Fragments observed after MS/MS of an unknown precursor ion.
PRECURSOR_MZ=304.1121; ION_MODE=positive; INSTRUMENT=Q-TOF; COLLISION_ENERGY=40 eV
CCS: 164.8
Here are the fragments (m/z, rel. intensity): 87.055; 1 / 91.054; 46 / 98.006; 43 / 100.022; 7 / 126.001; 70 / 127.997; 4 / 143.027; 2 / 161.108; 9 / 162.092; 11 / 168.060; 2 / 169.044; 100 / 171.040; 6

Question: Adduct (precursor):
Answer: [M+H]+
Question: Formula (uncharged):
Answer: C15H17N3O2S
Question: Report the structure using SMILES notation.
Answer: O=C(NCCNC(=O)Cc1ccccc1)c1cnc(C)s1
Question: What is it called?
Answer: N-{2-[(2-methyl-1,3-thiazol-5-yl)formamido]ethyl}-2-phenylacetamide
